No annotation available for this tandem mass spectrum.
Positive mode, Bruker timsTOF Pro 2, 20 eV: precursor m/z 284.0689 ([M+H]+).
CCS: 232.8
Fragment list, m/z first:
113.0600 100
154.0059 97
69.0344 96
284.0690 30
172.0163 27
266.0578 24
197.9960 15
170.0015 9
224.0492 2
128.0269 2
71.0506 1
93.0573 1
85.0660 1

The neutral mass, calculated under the [M+H]+ assumption, is 284.0689 - 1.0073 = 283.0616 Da.
Taking C13H14ClNO4 from the 37 candidates at 10 ppm (+1.7 ppm error, RDBE 7).
Assigned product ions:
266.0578 C13H13ClNO3+, loss of water (H2O)
172.0163 C7H7ClNO2+, loss of C6H8O2
154.0059 C7H5ClNO+, loss of C6H10O3
113.0600 C6H9O2+, loss of C7H6ClNO2
69.0344 C4H5O+, loss of C9H10ClNO3
Annotation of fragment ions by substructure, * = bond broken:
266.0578 *C(=O)c1cc(NC(=O)CC2CCOC2)ccc1Cl
172.0163 *Nc1ccc(Cl)c(C(=O)O)c1
113.0600 *C(=O)CC1CCOC1
69.0344 *C1CCOC1
Output: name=2-chloro-5-[2-(oxolan-3-yl)acetamido]benzoic acid; formula=C13H14ClNO4; smiles=O=C(CC1CCOC1)Nc1ccc(Cl)c(C(=O)O)c1
